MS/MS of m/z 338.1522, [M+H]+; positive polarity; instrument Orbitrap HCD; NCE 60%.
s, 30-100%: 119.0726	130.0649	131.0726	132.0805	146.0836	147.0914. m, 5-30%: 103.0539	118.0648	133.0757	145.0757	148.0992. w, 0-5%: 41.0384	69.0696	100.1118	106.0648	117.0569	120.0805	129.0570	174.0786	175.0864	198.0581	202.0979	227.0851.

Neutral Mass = 337.1460
Precursor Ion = C16H24N3O3S+
Fragments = 132.0805 C9H10N+, 131.0726 C9H9N+, 130.0649 C9H8N+
Formula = C16H23N3O3S
Rdbe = 7
Groups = aniline nitrogen; sulfonamide; urea; benzene ring
Name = N-(cyclobutylmethyl)-5-methanesulfonamido-1,2,3,4-tetrahydroisoquinoline-2-carboxamide
Smiles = CS(=O)(=O)Nc1cccc2c1CCN(C(=O)NCC1CCC1)C2
